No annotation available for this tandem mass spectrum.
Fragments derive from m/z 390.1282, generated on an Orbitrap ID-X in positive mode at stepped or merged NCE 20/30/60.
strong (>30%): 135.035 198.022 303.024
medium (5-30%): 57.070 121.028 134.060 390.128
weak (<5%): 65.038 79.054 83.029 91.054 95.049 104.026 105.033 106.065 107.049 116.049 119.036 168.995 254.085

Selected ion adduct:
[M+H]+
From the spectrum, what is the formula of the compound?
C19H20FN3O3S
2D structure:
CCCCN(C)S(=O)(=O)c1ccccc1-c1nc(-c2ccc(F)cc2)no1
What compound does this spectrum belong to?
N-BUTYL-2-[3-(4-FLUOROPHENYL)-1,2,4-OXADIAZOL-5-YL]-N-METHYLBENZENE-1-SULFONAMIDE
